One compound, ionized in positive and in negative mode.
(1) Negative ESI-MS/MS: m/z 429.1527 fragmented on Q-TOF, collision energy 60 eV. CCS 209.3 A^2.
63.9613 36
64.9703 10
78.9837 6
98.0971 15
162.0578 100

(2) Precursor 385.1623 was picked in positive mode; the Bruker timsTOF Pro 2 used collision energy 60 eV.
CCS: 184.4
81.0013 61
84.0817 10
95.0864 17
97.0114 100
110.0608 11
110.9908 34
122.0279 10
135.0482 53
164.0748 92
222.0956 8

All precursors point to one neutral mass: 384.1545 from 429.1527 as [M+HCOO]-, 384.1550 from 385.1623 as [M+H]+.
Question: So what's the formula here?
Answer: C18H28N2O3S2
Question: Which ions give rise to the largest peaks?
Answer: from the [M+H]+ precursor, 164.0748 C6H14NO2S+; 135.0482 C5H11O2S+; 97.0114 C5H5S+; 95.0864 C7H11+; 81.0013 CH5O2S+
Question: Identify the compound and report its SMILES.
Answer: C1C(C)CN(C(=O)NCC2(c3cccs3)CCCCC2)CCS1(=O)=O
